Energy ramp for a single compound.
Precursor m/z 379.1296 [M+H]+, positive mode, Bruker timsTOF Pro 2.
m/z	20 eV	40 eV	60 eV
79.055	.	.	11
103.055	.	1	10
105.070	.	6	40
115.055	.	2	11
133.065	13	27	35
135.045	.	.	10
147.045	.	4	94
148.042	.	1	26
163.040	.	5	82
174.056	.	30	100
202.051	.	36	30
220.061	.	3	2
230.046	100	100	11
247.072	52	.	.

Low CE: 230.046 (C12H8NO4+) most intense. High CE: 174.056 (C10H8NO2+) most intense.
Label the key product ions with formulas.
247.072 C12H11N2O4+, 230.046 C12H8NO4+, 202.051 C11H8NO3+, 174.056 C10H8NO2+, 147.045 C9H7O2+, 135.045 C8H7O2+, 133.065 C9H9O+, 115.055 C9H7+
What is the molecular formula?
C21H18N2O5
Compound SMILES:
O=C(NC1c2ccccc2CC1O)c1ncoc1-c1ccc2c(c1)OCCO2
Name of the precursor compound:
5-(2,3-dihydro-1,4-benzodioxin-6-yl)-N-[(1R,2S)-2-hydroxy-2,3-dihydro-1H-inden-1-yl]-1,3-oxazole-4-carboxamide
